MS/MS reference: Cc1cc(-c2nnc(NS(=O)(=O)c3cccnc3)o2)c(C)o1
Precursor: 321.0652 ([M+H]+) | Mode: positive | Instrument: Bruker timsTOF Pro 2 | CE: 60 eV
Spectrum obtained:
{"mz": 67.0418, "int": 33}  {"mz": 78.0340, "int": 60}[C5H4N+]  {"mz": 79.0420, "int": 999}[C5H5N+]  {"mz": 95.0371, "int": 39}  {"mz": 103.0296, "int": 24}[C6H3N2+]  {"mz": 106.0295, "int": 29}  {"mz": 110.0610, "int": 167}  {"mz": 120.0453, "int": 106}  {"mz": 121.0527, "int": 78}  {"mz": 135.0561, "int": 31}[C7H7N2O+]  {"mz": 178.0616, "int": 39}[C8H8N3O2+]  {"mz": 185.0026, "int": 326}
CCS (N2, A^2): 182.0
